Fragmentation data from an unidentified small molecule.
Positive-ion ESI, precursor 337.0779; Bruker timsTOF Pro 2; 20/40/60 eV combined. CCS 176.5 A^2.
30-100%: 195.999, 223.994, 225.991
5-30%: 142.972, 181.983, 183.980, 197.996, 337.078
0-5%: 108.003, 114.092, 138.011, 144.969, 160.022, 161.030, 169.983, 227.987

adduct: [M+H]+
formula: C16H17ClN2O2S
smiles: O=C1CCC2(C(=O)NC3CCCC3)Sc3ccc(Cl)cc3N12
